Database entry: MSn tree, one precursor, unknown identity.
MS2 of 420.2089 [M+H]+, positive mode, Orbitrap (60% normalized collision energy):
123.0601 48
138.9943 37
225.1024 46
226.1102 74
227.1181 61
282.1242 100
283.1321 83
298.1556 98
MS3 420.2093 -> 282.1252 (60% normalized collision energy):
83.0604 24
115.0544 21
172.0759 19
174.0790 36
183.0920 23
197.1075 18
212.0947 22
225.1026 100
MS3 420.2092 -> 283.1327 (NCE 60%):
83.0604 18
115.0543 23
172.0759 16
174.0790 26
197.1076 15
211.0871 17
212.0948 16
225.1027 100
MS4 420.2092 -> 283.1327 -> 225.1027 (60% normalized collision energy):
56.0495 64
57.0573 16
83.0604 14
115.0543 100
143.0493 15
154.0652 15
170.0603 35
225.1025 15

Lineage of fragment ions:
C25H27FN3O2+ -(C9H11F)-> C16H16N3O2+
C25H27FN3O2+ -(C9H10F)-> C16H17N3O2+ -(C2H4NO)-> C14H13N2O+
{"formula": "C25H26FN3O2", "class": "Organoheterocyclic compounds > Azoles > Imidazoles", "smiles": "COc1cc(C=C2CCCN(C(C)c3ccc(F)cc3)C2=O)ccc1-n1cnc(C)c1"}
